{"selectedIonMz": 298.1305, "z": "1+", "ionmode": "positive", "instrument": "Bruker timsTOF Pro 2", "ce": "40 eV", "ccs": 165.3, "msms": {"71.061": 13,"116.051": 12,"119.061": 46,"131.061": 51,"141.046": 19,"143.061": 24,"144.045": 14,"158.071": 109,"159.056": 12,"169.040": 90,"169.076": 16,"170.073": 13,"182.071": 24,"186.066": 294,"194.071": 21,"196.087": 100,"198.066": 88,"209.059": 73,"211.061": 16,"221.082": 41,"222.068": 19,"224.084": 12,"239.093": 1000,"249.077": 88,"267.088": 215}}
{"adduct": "[M+H]+", "candidate_formulas": "C10H18F3N5S (-0.9 ppm), C9H21Cl2N7 (-1.1 ppm), C15H15N5O2 (+2.2 ppm), C9H20ClN5O4 (+9.6 ppm); 25 CHNOPSFCl formulas within 10 ppm", "formula": "C15H15N5O2", "fragments": "267.088 C14H11N4O2+; 249.077 C14H9N4O+; 239.093 C13H11N4O+; 221.082 C13H9N4+", "neutral_losses": "CH5N (methylamine) to 267.088", "groups": "amide, benzene ring, pyrazole, pyrimidine", "smiles": "CNC(=O)CCc1nc2c(cnn2-c2ccccc2)c(=O)[nH]1"}
